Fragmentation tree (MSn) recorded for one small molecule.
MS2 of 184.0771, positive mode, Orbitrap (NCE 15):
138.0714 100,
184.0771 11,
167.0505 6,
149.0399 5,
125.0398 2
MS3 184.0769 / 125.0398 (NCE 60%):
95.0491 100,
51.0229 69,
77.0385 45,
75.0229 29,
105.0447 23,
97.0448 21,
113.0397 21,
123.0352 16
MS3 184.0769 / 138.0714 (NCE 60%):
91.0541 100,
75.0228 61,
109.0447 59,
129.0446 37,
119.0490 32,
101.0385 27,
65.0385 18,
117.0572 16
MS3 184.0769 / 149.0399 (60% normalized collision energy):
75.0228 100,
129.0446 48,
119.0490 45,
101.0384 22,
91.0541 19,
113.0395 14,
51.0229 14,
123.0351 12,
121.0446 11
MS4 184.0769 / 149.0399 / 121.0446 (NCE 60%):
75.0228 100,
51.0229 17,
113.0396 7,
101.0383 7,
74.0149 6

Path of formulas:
C9H11FNO2+, minus C2H5NO gives C7H6FO+
C9H11FNO2+, minus CH2O2 gives C8H9FN+
C9H11FNO2+, minus H5NO gives C9H6FO+, minus CO gives C8H6F+
Ion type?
[M+H]+
So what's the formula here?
C9H10FNO2
Annotated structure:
NC(Cc1ccc(F)cc1)C(=O)O
Assigned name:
p-FLUOROPHENYLALANINE
